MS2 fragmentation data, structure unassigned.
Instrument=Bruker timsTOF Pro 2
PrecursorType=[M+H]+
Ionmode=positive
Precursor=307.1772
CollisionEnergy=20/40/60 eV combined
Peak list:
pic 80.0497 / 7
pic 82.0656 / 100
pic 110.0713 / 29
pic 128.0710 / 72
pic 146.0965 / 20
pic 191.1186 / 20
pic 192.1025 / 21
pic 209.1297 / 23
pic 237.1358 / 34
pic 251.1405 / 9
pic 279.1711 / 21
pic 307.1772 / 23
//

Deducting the [M+H]+ adduct from the precursor gives 307.1772 - 1.0073 = 306.1699 Da.
There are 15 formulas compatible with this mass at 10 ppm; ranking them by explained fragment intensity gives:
C15H22N4O3 +2.4 ppm, 100%
C9H23N8O2P +5.8 ppm, 100%
C10H23ClN8O +5.2 ppm, 74%
Tied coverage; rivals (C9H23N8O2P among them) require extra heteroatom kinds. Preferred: C15H22N4O3, +2.4 ppm, RDBE 7.
Consistent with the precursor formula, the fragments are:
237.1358 C11H17N4O2+, loss of C4H6O
128.0710 C6H10NO2+, loss of C9H13N3O
110.0713 C5H8N3+, loss of C10H15NO3
82.0656 C5H8N+, loss of C10H15N3O3
80.0497 C5H6N+, loss of C10H17N3O3
Observed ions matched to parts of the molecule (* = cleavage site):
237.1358 *NC1CC(C(=O)O)CC1n1cc(C2CC2)nn1
128.0710 *NC1CC(C(=O)O)CC1*
110.0713 *n1cc(C2CC2)nn1
What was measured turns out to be C1(n2cc(C3CC3)nn2)CC(C(=O)O)CC1NC(=O)C(C)C, i.e. C15H22N4O3.
